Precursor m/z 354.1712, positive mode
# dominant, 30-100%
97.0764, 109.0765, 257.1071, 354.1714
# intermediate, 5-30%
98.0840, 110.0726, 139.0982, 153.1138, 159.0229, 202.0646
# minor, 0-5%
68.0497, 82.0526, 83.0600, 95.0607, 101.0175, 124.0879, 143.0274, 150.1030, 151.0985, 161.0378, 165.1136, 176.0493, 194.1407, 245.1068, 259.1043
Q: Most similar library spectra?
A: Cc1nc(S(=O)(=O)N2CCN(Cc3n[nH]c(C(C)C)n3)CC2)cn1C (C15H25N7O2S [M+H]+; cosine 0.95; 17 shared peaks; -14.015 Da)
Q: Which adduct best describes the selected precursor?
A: [M+H]+
Q: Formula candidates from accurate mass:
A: C14H23N7O2S (+1.5 ppm), C11H24FN7O3S (-1.7 ppm), C16H24ClN5O2 (+5.9 ppm), C18H25ClFN3O (-8.8 ppm), C11H24F5N5S (-9.4 ppm); 49 CHNOPSFCl formulas within 10 ppm
Q: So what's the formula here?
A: C14H23N7O2S
Q: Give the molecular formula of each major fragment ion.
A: 257.1071 C10H17N4O2S+; 245.1068 C9H17N4O2S+; 202.0646 C7H12N3O2S+; 153.1138 C7H13N4+; 139.0982 C6H11N4+; 110.0726 C5H8N3+; 98.0840 C5H10N2+; 97.0764 C5H9N2+
Q: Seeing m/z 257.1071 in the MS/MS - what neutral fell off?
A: C4H7N3
Q: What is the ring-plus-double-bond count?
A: 7
Q: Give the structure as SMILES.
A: CCc1nc(CN2CCN(S(=O)(=O)c3cn(C)c(C)n3)CC2)n[nH]1
Q: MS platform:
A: Bruker timsTOF Pro 2
Q: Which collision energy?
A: 20/40/60 eV combined
Q: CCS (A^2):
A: 182.0
